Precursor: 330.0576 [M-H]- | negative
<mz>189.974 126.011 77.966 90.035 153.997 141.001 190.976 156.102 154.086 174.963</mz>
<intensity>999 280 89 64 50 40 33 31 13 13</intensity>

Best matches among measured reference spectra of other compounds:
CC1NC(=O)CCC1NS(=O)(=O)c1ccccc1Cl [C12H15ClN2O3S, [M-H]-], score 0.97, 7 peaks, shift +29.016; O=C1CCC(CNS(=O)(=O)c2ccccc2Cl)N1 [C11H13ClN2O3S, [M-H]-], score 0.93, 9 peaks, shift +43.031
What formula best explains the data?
C14H18ClNO4S
Ring/double-bond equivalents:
6
Write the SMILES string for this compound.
O=C(O)C1CCC(CNS(=O)(=O)c2ccccc2Cl)CC1
Instrument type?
Bruker timsTOF Pro 2
Which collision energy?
40 eV
Collision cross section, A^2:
176.3
